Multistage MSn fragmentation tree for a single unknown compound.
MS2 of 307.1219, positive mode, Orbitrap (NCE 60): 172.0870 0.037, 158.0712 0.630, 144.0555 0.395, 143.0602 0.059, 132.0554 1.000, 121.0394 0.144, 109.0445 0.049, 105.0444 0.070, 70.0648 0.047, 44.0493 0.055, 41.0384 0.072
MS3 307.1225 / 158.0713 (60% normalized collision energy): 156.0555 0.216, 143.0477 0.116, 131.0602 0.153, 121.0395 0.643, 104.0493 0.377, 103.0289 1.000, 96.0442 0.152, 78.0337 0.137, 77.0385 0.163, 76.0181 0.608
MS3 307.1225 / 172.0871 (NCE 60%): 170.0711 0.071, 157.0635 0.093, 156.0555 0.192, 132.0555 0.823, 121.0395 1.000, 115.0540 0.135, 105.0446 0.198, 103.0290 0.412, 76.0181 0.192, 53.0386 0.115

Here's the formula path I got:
C14H19N4O2S+, minus C5H11NO2S gives C9H8N3+
C14H19N4O2S+, minus C4H9NO2S gives C10H10N3+
- Which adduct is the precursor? [M+H]+
- what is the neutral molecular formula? C14H18N4O2S
- Proposed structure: CN(CC1CN(c2cccc(C#N)n2)C1)S(=O)(=O)C1CC1
